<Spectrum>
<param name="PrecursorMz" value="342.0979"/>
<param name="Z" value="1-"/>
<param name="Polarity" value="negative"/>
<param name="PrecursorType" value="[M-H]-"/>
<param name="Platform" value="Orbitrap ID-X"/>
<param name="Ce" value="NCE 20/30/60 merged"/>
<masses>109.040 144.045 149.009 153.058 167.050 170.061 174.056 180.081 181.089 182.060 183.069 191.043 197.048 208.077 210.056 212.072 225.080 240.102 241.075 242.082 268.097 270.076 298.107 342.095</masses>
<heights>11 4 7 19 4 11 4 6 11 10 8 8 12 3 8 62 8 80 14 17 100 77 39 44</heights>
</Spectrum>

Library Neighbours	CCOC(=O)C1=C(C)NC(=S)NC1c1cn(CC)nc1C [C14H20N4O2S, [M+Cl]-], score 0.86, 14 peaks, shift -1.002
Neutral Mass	343.1056
Candidate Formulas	C12H18FN7S2 (+0.8 ppm), C18H17NO6 (-1.2 ppm), C10H19ClFN5O5 (-2.0 ppm); 35 CHNOPSFCl formulas within 5 ppm
Formula	C18H17NO6
Smiles	COC(=O)c1cc(-c2cc3c(cc2C(=O)O)OCO3)n2c1CCCC2
Name	6-(1-(Methoxycarbonyl)-5,6,7,8-tetrahydroindolizin-3-yl)benzo[d][1,3]dioxole-5-carboxylic acid
